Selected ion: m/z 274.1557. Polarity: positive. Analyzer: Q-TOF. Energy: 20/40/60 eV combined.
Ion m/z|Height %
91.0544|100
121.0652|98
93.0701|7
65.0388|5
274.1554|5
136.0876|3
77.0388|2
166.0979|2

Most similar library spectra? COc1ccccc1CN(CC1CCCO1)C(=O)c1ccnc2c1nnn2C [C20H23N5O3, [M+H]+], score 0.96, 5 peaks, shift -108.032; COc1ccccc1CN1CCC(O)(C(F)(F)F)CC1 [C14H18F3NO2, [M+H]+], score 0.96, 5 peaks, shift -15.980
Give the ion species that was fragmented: [M+H]+
Composition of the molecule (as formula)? C15H19N3O2
Major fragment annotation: 121.0652 C8H9O+; 93.0701 C7H9+; 91.0544 C7H7+; 65.0388 C5H5+
Proposed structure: COc1ccccc1CN(CCO)c1nccc(C)n1
